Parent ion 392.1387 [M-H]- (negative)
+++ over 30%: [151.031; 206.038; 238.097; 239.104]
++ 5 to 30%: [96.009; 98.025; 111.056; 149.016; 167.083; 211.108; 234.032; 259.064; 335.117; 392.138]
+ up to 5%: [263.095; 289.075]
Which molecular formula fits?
C19H24ClN3O4
SMILES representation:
CCOC(=O)N1CCC(NC(=O)C2CC(=O)N(C)C2c2cccc(Cl)c2)C1
Instrument:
Bruker timsTOF Pro 2
Energy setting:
40 eV
CCS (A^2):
200.4
